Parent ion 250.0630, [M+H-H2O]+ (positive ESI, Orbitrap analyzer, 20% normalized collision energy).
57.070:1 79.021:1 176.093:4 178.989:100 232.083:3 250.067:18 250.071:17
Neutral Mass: 267.0662
Formula: C13H14ClNO3
Precursor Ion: C13H13ClNO2+
Groups: amide; alcohol; benzene ring; furan; aryl chloride
Smiles: CC(C)(O)CNC(=O)c1ccc(Cl)c2occc12
